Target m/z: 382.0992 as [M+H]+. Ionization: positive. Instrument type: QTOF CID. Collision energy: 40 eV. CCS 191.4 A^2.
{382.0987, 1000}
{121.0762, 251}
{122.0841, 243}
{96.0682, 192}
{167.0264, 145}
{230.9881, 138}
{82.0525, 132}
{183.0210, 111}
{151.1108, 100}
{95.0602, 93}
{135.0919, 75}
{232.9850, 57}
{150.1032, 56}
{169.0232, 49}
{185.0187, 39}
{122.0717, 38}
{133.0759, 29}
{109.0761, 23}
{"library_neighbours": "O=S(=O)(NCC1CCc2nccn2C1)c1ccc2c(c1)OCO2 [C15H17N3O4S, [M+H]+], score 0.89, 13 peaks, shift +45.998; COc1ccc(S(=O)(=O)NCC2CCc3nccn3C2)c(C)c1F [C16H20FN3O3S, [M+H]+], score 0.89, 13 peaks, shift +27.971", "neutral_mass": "381.0914", "candidate_formulas": "C17H20ClN3O3S (+1.4 ppm), C11H21F2NO9S (+3.7 ppm), C16H17F2N5S2 (+6.8 ppm), C17H19NO7S (+9.7 ppm); 155 CHNOPSFCl formulas within 10 ppm", "formula": "C17H20ClN3O3S", "smiles": "CC1Cc2cc(S(=O)(=O)NCC3CCc4nccn4C3)cc(Cl)c2O1"}
